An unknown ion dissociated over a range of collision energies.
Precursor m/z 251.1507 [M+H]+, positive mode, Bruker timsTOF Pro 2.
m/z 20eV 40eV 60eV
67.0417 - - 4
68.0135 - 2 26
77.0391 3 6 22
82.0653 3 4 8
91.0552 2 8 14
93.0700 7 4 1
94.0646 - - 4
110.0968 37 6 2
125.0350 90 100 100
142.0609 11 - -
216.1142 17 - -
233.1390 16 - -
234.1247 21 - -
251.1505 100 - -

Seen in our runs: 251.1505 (C12H19N4O2+) tops the low-energy scan, 125.0350 (C5H5N2O2+) tops the high-energy scan.
Formula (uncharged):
C12H18N4O2
Name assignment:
N-{3-aminospiro[3.3]heptan-1-yl}-5-hydroxy-1-methyl-1H-pyrazole-3-carboxamide
Candidate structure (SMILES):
c1(C(=O)NC2CC(N)C23CCC3)cc(O)n(C)n1
